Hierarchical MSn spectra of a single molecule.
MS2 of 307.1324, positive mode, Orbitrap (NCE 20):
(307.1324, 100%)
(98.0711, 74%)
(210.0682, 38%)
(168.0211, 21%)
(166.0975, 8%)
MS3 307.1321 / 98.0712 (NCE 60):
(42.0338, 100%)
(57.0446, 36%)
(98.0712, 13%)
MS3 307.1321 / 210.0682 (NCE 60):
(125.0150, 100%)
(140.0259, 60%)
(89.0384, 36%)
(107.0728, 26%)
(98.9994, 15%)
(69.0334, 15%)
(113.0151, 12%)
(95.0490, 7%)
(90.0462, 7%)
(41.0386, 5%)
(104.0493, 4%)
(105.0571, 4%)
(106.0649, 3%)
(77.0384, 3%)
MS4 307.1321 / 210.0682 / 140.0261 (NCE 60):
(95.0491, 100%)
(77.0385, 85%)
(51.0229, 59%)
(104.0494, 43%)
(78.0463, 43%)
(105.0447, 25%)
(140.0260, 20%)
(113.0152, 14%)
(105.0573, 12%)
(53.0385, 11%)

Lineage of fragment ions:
C15H20ClN4O+, minus C11H12ClNO gives C4H8N3+
C15H20ClN4O+, minus C4H7N3 gives C11H13ClNO+, minus C4H6O gives C7H7ClN+
Q: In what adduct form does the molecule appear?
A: [M+H]+
Q: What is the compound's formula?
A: C15H19ClN4O
Q: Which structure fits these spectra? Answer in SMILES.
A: Cc1nc(C)n(C(C)CC(=O)Nc2cc(Cl)ccc2C)n1
